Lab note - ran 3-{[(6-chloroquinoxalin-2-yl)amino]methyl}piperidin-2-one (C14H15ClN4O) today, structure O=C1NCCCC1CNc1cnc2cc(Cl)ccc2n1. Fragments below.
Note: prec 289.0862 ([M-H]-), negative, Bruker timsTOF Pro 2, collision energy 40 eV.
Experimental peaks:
178.0186 : 100 = C8H5ClN3-; 151.0072 : 27; 98.0612 : 13 = C5H8NO-; 96.0454 : 7 = C5H6NO-; 115.0299 : 3
CCS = 168.0
